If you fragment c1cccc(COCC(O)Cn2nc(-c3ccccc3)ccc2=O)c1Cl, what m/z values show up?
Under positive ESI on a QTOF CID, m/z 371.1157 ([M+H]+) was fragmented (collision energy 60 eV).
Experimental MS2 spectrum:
[
125.016 (999) (C7H6Cl+)
89.039 (178) (C7H5+)
99.000 (79)
173.072 (54) (C10H9N2O+)
130.066 (33)
185.071 (29) (C11H9N2O+)
157.077 (27) (C10H9N2+)
]
